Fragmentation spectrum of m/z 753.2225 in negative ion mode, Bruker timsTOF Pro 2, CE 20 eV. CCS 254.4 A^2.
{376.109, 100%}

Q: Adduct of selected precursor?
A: [2M-H]-
Q: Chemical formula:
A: C16H19N5O4S
